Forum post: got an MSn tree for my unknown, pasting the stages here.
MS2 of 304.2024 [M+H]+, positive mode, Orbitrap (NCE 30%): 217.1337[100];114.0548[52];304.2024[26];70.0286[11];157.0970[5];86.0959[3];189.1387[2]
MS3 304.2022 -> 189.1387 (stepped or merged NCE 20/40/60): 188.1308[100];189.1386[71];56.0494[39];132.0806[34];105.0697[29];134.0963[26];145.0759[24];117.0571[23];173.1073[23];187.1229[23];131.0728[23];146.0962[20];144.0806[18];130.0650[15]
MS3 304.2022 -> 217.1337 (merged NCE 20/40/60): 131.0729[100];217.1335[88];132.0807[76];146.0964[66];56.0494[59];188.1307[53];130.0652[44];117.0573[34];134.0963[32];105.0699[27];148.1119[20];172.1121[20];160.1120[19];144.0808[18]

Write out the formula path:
C17H26N3O2+ -(C5H9NO2)-> C12H17N2+
C17H26N3O2+ -(C4H9NO)-> C13H17N2O+
- Give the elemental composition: C17H25N3O2
- Give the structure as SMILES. Cc1ccc(N2CCN(C(=O)N3CCOCC3)CC2)c(C)c1
